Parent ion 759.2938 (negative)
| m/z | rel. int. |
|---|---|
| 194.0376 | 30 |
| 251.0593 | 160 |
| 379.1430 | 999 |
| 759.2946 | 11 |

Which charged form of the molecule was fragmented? [2M-H]-. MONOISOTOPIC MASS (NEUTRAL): 380.1503. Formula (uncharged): C19H25ClN2O4. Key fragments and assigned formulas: 379.1430 C19H24ClN2O4-, 251.0593 C12H12ClN2O2-. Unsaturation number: 8. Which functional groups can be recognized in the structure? carboxylic acid, amide, lactam, benzene ring, aryl chloride. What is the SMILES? CCC(CC)(CNC(=O)C1CC(=O)N(C)C1c1cccc(Cl)c1)C(=O)O. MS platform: Bruker timsTOF Pro 2. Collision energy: stepped 20/40/60 eV. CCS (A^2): 263.9.
